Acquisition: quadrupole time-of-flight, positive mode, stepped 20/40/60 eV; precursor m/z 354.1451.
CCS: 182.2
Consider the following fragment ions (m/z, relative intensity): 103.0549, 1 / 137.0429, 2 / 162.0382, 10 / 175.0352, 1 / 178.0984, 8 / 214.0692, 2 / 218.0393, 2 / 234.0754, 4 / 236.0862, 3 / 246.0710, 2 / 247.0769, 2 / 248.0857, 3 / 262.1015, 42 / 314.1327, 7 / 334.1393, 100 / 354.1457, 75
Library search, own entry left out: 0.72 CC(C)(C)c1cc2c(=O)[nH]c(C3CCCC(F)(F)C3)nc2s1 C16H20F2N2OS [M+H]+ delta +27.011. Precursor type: [M+H]+. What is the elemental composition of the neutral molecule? C17H21F2N3OS. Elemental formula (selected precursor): C17H22F2N3OS+. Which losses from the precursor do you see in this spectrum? FH (hydrogen fluoride) to 334.1393. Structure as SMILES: s1cc(C2CCC(F)(F)CC2)nc1-c1c(CC)c(CC)n[nH]c1=O.
